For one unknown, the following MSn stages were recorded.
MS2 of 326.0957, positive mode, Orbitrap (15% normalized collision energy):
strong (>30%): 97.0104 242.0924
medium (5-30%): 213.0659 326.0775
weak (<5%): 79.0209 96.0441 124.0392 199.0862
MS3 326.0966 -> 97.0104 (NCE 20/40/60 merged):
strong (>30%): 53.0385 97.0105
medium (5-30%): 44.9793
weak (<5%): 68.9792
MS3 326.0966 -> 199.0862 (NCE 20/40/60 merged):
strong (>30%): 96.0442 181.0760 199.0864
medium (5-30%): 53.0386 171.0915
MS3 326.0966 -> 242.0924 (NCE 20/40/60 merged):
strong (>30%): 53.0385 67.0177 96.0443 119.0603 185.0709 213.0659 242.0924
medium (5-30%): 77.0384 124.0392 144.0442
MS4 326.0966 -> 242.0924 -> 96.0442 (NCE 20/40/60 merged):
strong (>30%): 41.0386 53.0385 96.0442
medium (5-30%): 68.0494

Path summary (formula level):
C17H16N3O2S+ -(C12H11N3O2)-> C5H5S+
C17H16N3O2S+ -(C5H5NOS)-> C12H11N2O+
C17H16N3O2S+ -(C4H4S)-> C13H12N3O2+ -(C8H6N2O)-> C5H6NO+
What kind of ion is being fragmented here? [M+H]+. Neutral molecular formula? C17H15N3O2S. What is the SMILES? O=C1CC(c2nc(-c3ccccc3)no2)CN1Cc1cccs1.
